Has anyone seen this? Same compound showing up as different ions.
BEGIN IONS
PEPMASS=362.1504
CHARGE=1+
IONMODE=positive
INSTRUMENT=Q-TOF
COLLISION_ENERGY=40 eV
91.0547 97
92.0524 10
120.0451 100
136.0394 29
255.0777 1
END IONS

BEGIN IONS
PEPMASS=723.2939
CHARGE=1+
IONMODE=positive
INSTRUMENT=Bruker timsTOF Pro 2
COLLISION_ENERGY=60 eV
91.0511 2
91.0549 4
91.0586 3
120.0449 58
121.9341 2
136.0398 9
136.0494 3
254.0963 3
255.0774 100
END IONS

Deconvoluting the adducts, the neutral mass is 361.1431 from 362.1504 as [M+H]+, 361.1433 from 723.2939 as [2M+H]+.
formula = C21H19N3O3
fragments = from the [2M+H]+ precursor, 255.0774 C14H11N2O3+; 136.0398 C7H6NO2+; 120.0449 C7H6NO+; 91.0549 C7H7+
name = N-[4-(benzylcarbamoyl)phenyl]-4-methyl-6-oxo-1,6-dihydropyridine-3-carboxamide
smiles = Cc1cc(=O)[nH]cc1C(=O)Nc1ccc(C(=O)NCc2ccccc2)cc1
